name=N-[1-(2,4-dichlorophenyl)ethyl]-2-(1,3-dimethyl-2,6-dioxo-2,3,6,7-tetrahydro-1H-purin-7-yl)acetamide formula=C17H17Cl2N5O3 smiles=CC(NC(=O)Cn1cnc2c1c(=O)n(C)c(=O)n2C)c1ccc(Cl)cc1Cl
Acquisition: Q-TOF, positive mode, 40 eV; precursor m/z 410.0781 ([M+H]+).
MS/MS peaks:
410.0774 3 C17H18Cl2N5O3+
238.0945 15
221.0687 2
193.0728 26 C8H9N4O2+
181.0727 34 C7H9N4O2+
172.9925 100 C8H7Cl2+
158.9772 3 C7H5Cl2+
137.0156 26 C8H6Cl+
124.0508 3
102.0470 7 C8H6+
101.0383 2 C8H5+
